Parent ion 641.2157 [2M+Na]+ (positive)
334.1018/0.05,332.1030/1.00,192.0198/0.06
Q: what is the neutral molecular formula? C16H20ClNO3. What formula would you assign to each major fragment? 192.0198 C8H8ClNNaO+. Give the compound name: 2-[1-(2-chloro-4-methylbenzamido)cyclohexyl]acetic acid. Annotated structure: Cc1ccc(C(=O)NC2(CC(=O)O)CCCCC2)c(Cl)c1. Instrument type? Bruker timsTOF Pro 2. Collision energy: 40 eV. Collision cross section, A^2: 248.1.
